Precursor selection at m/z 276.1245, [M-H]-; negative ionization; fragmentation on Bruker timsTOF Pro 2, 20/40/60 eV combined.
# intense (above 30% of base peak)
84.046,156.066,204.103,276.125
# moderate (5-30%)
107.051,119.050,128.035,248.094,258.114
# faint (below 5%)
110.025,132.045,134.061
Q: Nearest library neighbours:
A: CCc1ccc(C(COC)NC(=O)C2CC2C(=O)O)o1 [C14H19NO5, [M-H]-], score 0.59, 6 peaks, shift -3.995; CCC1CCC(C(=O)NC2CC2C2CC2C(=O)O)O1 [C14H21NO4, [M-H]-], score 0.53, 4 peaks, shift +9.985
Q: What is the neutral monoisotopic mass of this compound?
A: 277.1314
Q: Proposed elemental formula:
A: C15H19NO4
Q: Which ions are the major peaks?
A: 204.103 C12H14NO2-; 107.051 C7H7O-; 84.046 C4H6NO-
Q: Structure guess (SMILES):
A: c1cc(C)cc(OCC)c1CNC(=O)C1CC1C(=O)O
